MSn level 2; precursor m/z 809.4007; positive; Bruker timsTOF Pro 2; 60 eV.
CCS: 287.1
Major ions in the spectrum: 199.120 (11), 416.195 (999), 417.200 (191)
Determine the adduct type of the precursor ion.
[2M+Na]+
Neutral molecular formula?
C23H27N3O3
Main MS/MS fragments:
416.195 C23H27N3NaO3+
Structural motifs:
amide; tertiary amine; benzene ring; piperazine
Suggested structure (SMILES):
O=C(NCC(=O)N1CCN(Cc2ccccc2)CC1)C1OCCc2ccccc21
